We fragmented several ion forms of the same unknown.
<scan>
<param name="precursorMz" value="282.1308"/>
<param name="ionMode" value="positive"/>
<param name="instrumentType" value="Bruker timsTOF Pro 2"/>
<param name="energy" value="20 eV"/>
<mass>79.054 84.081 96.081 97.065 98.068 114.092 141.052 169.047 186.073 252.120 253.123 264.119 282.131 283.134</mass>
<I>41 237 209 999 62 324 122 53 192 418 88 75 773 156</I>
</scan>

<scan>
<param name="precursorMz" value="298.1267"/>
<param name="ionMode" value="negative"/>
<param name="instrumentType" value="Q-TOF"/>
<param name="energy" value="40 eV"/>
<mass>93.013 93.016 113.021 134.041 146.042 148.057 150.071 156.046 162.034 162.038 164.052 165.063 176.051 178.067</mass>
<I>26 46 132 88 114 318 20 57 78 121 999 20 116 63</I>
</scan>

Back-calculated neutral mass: 299.1341 from 282.1308 as [M+H-H2O]+; 299.1340 from 298.1267 as [M-H]-.
- State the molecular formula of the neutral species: C15H19F2NO3
- Fragment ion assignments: from the [M+H-H2O]+ precursor, 252.120 C14H16F2NO+, 114.092 C6H12NO+, 97.065 C6H9O+, 96.081 C6H10N+, 84.081 C5H10N+
- Proposed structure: O=C(CCc1cc(F)ccc1F)NCC1(O)CCOCC1
